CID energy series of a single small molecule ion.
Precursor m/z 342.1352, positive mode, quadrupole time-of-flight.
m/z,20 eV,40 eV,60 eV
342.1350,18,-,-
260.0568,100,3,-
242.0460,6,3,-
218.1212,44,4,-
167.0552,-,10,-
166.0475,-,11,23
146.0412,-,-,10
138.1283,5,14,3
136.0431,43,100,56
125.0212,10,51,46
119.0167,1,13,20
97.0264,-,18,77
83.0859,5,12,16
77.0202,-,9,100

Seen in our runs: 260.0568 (C8H13F3NO3S+) tops the low-energy scan, 77.0202 (C3H3F2+) tops the high-energy scan.
ADDUCT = [M+H]+
FRAGMENTS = 260.0568 C8H13F3NO3S+; 218.1212 C10H20NO2S+; 166.0475 C6H7F3NO+; 146.0412 C6H6F2NO+; 138.1283 C9H16N+; 136.0431 C4H10NO2S+; 125.0212 C4H4F3O+; 119.0167 C4H7O2S+
FORMULA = C14H22F3NO3S
NAME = N-cyclohexyl-N-(1,1-dioxo-1lambda6-thiolan-3-yl)-4,4,4-trifluorobutanamide
SMILES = O=C(CCC(F)(F)F)N(C1CCCCC1)C1CCS(=O)(=O)C1
